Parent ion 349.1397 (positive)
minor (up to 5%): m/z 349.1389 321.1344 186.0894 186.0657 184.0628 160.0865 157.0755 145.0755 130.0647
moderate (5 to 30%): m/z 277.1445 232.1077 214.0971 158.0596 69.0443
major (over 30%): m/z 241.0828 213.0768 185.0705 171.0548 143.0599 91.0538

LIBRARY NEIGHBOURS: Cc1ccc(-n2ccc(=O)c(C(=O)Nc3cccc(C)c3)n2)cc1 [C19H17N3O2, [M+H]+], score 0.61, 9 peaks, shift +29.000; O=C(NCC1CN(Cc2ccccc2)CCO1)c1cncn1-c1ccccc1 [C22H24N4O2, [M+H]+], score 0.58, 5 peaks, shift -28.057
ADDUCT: [M+H]+
FORMULA: C18H16N6O2
PRECURSOR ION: C18H17N6O2+
FRAGMENTS: 241.0828 C11H9N6O+; 185.0705 C11H9N2O+; 171.0548 C10H7N2O+; 158.0596 C10H8NO+; 145.0755 C9H9N2+; 143.0599 C9H7N2+; 91.0538 C7H7+
DIAGNOSTIC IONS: 91.0538 = benzyl/tropylium
SMILES: CC1=C(C(=O)OCc2ccccc2)C(c2ccccn2)n2nnnc2N1
INSTRUMENT: Orbitrap ID-X
COLLISION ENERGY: NCE 20
